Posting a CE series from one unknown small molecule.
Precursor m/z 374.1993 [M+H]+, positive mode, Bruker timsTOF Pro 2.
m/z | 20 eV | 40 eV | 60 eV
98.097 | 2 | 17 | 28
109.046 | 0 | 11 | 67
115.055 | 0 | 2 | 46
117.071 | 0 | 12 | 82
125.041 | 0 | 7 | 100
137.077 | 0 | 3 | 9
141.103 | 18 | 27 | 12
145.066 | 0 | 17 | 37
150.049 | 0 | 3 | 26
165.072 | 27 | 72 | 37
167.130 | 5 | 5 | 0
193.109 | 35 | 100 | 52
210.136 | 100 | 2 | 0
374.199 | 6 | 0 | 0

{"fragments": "165.072 C10H10FO+, 141.103 C7H13N2O+, 125.041 C7H6FO+, 109.046 C7H6F+, 98.097 C6H12N+", "formula": "C19H24FN5O2", "smiles": "C(C1CCCN(C(=O)NC2CCCOc3c(F)cccc32)C1)n1ccnn1"}
